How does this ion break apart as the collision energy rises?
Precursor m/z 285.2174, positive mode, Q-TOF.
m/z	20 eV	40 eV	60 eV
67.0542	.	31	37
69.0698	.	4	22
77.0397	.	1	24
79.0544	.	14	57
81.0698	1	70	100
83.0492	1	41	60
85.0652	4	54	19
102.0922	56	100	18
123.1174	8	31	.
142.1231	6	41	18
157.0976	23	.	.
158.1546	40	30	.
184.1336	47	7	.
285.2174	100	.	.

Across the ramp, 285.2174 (C15H29N2O3+) is the base peak at the low end and 81.0698 (C6H9+) at the high end.
Which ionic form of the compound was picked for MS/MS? [M+H]+. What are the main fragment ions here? 184.1336 C10H18NO2+, 158.1546 C9H20NO+, 157.0976 C7H13N2O2+, 142.1231 C8H16NO+, 123.1174 C9H15+, 102.0922 C5H12NO+, 85.0652 C5H9O+, 83.0492 C5H7O+. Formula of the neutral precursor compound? C15H28N2O3. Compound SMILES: CC(C)(C)C1OCCC1CNC(=O)NCC1CCOC1.
